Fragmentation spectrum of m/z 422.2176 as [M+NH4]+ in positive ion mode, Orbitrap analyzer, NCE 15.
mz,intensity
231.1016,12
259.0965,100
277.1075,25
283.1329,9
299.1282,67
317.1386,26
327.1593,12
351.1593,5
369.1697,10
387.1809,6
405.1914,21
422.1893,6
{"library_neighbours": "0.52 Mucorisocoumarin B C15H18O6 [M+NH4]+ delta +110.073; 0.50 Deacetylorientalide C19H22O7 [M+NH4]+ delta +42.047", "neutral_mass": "404.1835", "formula": "C22H28O7", "fragments": "317.1386 C18H21O5+, 299.1282 C18H19O4+, 259.0965 C15H15O4+", "class": "Organoheterocyclic compounds > Furofurans", "np_class": "Polyketides > Linear polyketides", "smiles": "COc1cc(=O)oc(C=CC=CC=CC2OC3OC(C)C(C)(O)C3(C)C2O)c1C", "name": "Asteltoxin C", "reported_from": "Pochonia bulbillosa"}
